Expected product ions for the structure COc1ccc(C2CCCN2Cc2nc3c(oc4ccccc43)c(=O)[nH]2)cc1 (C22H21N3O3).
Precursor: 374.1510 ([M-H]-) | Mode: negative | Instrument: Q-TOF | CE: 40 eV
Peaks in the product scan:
160.0767 (67)(C10H10NO-) 198.0433 (91)(C11H6N2O2-) 199.0513 (100)(C11H7N2O2-) 226.0621 (3)(C12H8N3O2-) 374.1522 (29)(C22H20N3O3-)
